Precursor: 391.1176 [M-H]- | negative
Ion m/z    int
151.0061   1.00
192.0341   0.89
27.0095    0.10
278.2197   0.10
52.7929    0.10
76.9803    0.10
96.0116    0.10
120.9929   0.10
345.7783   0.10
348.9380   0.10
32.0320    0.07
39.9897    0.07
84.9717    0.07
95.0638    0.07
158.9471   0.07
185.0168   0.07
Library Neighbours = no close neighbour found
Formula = C18H21ClN4O4
Fragments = 192.0341 C9H7ClN3-
Rdbe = 10
Groups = carboxylic acid; amide; benzene ring; aryl chloride
Smiles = Cc1nc(C(=O)N(CCC(=O)O)C2CCOCC2)nn1-c1ccc(Cl)cc1
Instrument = Bruker timsTOF Pro 2
Collision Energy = 60 eV
Ccs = 205.5
